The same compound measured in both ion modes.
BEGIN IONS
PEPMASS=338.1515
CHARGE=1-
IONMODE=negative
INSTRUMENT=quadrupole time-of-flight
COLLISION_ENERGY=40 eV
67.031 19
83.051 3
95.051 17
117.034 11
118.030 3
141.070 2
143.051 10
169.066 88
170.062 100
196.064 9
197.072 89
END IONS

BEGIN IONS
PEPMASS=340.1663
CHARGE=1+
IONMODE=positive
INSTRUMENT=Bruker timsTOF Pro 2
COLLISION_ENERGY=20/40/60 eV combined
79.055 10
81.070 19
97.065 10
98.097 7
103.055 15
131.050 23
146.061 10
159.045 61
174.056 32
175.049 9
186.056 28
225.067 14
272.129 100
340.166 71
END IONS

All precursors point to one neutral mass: 339.1588 from 338.1515 as [M-H]-, 339.1590 from 340.1663 as [M+H]+.
{"formula": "C19H21N3O3", "fragments": "from the [M+H]+ precursor, 272.129 C16H18NO3+, 186.056 C11H8NO2+, 174.056 C10H8NO2+, 159.045 C10H7O2+, 131.050 C9H7O+", "smiles": "O=C(NCC1CCCC1O)c1oc2ccccc2c1Cn1cccn1", "name": "N-{[(1S,2R)-2-hydroxycyclopentyl]methyl}-3-[(1H-pyrazol-1-yl)methyl]-1-benzofuran-2-carboxamide"}
